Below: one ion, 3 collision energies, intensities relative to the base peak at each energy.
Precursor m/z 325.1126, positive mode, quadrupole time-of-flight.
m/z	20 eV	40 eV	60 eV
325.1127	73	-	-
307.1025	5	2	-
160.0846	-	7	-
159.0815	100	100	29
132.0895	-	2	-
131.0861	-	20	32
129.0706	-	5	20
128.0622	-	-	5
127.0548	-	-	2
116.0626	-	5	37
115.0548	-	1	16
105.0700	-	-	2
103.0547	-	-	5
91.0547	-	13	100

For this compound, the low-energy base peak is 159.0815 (C11H11O+) and the high-energy base peak is 91.0547 (C7H7+).
ADDUCT: [M+H]+
FRAGMENTS: 159.0815 C11H11O+; 131.0861 C10H11+; 129.0706 C10H9+; 116.0626 C9H8+; 115.0548 C9H7+; 91.0547 C7H7+
FORMULA: C17H16N4OS
SMILES: N#Cc1c(NC(=O)c2ccc3c(c2)CCCC3)nc2n1CCS2
